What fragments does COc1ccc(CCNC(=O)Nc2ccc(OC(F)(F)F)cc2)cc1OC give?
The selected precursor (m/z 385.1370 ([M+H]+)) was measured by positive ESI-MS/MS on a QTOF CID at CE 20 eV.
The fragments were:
<peaks>
[150.0689]=2
[165.0919]=100
[178.0485]=27 "C7H7F3NO+"
[182.1185]=15
[208.0976]=15
[385.1374]=24 "C18H20F3N2O4+"
</peaks>
Collision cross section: 188.0
